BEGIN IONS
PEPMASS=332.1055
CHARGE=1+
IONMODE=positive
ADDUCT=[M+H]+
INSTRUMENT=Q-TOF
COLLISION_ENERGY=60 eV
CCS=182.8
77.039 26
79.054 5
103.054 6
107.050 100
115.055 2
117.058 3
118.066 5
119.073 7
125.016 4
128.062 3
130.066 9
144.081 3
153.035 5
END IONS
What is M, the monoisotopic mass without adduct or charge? 331.0975. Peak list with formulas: 130.066 C9H8N+; 119.073 C8H9N+; 107.050 C7H7O+; 103.054 C8H7+; 77.039 C6H5+. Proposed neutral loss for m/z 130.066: C9H11ClO3. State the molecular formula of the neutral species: C18H18ClNO3. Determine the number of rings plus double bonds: 10. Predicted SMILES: O=C(Cc1ccc(O)cc1)N1CCOC(c2ccc(Cl)cc2)C1.
